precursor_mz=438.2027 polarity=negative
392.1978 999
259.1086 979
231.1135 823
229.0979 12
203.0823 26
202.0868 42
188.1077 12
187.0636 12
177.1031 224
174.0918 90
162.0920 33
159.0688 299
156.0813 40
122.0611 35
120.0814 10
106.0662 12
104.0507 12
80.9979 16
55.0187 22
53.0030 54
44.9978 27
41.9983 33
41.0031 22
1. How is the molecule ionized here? [M+HCOO]-
2. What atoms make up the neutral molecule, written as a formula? C23H27N3O3
3. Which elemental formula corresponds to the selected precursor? C24H28N3O5-
4. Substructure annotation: amide, lactam, benzene ring
5. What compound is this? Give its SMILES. CCc1ccccc1N1CC(C(=O)Nc2ccc(CC(=O)N(C)C)cc2)CC1=O
6. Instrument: Orbitrap ID-X, MSn scans merged into one pseudo-MS2
7. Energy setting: stepped or merged NCE 15/20/40/60
